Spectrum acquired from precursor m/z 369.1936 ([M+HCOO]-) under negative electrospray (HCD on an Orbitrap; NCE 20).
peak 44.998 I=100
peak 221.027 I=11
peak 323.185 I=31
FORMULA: C19H24N4O
RDBE: 10
SMILES: Cc1nn(-c2ccccc2)c(C)c1C=NNC(=O)C1CCCCC1
